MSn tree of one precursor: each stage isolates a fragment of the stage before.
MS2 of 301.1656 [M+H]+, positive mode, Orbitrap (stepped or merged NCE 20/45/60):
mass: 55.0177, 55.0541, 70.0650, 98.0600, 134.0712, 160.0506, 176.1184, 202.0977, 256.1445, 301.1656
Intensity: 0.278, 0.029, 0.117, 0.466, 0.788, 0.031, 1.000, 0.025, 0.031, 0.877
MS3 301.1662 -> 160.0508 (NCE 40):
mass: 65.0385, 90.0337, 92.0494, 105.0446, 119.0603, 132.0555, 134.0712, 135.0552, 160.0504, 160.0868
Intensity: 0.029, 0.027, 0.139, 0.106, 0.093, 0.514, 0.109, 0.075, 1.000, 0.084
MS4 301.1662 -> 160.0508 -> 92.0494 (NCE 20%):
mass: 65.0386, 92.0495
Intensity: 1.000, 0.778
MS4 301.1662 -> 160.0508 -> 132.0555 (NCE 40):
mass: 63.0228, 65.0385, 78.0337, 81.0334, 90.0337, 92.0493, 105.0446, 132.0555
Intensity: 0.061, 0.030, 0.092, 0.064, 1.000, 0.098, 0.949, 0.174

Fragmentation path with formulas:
C16H21N4O2+ -(C8H15NO)-> C8H6N3O+ -(C2N2O)-> C6H6N+
C16H21N4O2+ -(C8H15NO)-> C8H6N3O+ -(CO)-> C7H6N3+
Formula	C16H20N4O2
Smiles	CCCn1c(NC(=O)C2CCCC(=O)N2)nc2ccccc21
